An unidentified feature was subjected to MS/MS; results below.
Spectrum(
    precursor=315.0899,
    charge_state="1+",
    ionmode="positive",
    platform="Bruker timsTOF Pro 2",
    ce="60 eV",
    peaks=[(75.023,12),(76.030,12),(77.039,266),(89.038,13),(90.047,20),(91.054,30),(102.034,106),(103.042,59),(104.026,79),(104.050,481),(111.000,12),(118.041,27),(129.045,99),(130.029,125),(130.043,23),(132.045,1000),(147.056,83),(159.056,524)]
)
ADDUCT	[M+H]+
FORMULA	C17H15ClN2O2
GROUPS	benzene ring; aryl chloride
SMILES	O=c1c2ccccc2cnn1CCCOc1ccc(Cl)cc1
